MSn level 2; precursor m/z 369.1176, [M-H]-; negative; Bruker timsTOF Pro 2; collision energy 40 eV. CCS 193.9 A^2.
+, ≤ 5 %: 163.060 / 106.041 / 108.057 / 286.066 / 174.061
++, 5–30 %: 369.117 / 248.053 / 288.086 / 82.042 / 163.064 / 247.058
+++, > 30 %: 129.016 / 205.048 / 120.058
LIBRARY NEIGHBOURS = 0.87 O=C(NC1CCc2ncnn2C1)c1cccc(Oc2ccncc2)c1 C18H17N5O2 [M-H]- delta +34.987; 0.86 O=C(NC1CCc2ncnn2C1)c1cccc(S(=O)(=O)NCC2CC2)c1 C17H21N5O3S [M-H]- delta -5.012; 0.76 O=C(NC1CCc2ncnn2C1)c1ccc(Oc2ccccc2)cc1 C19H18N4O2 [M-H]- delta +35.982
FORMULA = C19H16F2N4O2
FRAGMENTS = 288.086 C16H12F2NO2-; 248.053 C13H8F2NO2-; 247.058 C14H9F2O2-; 205.048 C12H7F2O-; 129.016 C6H3F2O-
RDBE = 13
GROUPS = amide; benzene ring; aryl fluoride
SMILES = O=C(NC1CCc2ncnn2C1)c1ccc(Oc2ccc(F)c(F)c2)cc1
